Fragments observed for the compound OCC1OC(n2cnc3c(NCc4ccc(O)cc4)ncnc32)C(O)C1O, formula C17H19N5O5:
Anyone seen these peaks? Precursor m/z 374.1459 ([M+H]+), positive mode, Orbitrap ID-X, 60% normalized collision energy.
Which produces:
strong (>30%): 136.0618 107.0490
weak (<5%): 148.0619 57.0334
